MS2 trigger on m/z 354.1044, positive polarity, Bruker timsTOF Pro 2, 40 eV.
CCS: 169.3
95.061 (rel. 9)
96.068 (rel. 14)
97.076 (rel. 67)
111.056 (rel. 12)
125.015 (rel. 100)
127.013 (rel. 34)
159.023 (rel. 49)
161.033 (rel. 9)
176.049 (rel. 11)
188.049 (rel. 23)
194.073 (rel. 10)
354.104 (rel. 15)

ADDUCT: [M+H]+
FORMULA: C16H20ClN3O2S
SMILES: Cc1cnn(C)c1S(=O)(=O)N1CCCC1Cc1ccccc1Cl
